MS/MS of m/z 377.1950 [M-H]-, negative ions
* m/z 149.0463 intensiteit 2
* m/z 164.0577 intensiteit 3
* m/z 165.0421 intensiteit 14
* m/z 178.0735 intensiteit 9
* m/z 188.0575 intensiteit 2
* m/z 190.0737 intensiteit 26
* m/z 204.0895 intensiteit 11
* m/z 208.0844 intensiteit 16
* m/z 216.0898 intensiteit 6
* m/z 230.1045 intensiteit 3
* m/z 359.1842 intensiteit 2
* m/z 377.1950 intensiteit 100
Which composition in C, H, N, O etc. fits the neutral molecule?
C17H26N6O4
MS2 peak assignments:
216.0898 C10H10N5O-; 208.0844 C8H10N5O2-; 204.0895 C9H10N5O-; 190.0737 C8H8N5O-; 178.0735 C7H8N5O-
Q: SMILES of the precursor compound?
CC(C)OCC(=O)NCC1(C)CN(c2nc3c(cnn3C)c(=O)[nH]2)CCO1
Instrument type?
Bruker timsTOF Pro 2
Collision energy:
20/40/60 eV combined
Collision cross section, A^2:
190.0
